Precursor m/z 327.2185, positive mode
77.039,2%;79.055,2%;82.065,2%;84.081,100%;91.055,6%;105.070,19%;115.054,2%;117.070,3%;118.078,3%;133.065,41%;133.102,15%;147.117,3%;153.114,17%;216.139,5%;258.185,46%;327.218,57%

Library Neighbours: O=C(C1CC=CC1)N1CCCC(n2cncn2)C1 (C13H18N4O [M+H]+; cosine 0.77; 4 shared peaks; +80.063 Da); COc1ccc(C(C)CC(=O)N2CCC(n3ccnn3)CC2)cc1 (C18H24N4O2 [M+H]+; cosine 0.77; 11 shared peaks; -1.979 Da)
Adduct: [M+H]+
Candidate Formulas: C19H26N4O (+1.7 ppm), C19H34S2 (+3.2 ppm), C11H30N6O3S (+3.7 ppm), C9H27FN10S (-3.9 ppm); 21 CHNOPSFCl formulas within 10 ppm
Formula: C19H26N4O
Precursor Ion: C19H27N4O+
Fragments: 258.185 C17H24NO+, 133.065 C9H9O+, 84.081 C5H10N+
Smiles: CC(C)c1ccc(CCC(=O)N2CCC(n3ccnn3)CC2)cc1
Instrument: Bruker timsTOF Pro 2
Collision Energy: stepped 20/40/60 eV
Ccs: 174.1
